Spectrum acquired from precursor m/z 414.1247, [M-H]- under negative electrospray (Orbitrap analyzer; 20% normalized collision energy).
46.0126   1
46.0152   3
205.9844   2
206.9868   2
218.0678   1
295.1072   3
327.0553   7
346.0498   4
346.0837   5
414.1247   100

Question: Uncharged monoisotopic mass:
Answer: 415.1314
Question: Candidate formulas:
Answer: C19H21N5O4S (+1.3 ppm), C22H20F3N3S (-2.5 ppm), C14H27ClF4NO4P (+4.2 ppm), C18H32Cl2FNS2 (-4.2 ppm); 90 CHNOPSFCl formulas within 5 ppm
Question: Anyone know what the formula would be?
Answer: C19H21N5O4S
Question: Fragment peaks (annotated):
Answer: 327.0553 C15H11N4O3S-
Question: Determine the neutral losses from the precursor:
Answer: C4H9NO (morpholine) to 327.0553
Question: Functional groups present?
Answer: amide; sulfone; nitrile; benzene ring; morpholine; pyrazole
Question: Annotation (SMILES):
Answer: N#Cc1c(N2CCOCC2)n[nH]c1NC(=O)c1ccc(S(=O)(=O)CC2CC2)cc1
